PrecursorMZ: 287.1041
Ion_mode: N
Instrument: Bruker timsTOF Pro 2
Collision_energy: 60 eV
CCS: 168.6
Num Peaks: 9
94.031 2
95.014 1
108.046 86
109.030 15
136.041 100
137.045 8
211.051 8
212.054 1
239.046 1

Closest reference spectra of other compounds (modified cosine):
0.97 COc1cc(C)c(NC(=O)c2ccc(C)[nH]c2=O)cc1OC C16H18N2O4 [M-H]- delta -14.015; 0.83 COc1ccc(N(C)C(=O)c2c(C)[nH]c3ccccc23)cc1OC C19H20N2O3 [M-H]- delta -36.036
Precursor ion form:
[M-H]-
Determine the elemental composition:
C15H16N2O4
Major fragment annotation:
211.051 C12H7N2O2-; 108.046 C6H6NO-
SMILES:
COc1cc(C)c(NC(=O)c2cccnc2O)cc1OC
